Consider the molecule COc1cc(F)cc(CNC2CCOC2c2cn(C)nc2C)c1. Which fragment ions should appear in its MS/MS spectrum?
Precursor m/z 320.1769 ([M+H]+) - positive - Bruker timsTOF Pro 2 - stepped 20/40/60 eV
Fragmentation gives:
83.030:7[C5H4F+] 91.055:7[C7H7+] 95.030:2[C6H4F+] 96.037:7[C6H5F+] 109.045:25[C7H6F+] 109.077:4 124.032:3 139.056:72[C8H8FO+] 150.103:6 165.103:3 178.068:6[C10H9FNO+] 181.122:13 191.074:3[C11H10FNO+] 206.098:8[C12H13FNO+] 224.109:27[C12H15FNO2+] 233.109:2 285.140:3[C17H18FN2O+] 290.166:4[C16H21FN3O+] 302.167:5[C17H21FN3O+] 320.177:100[C17H23FN3O2+]
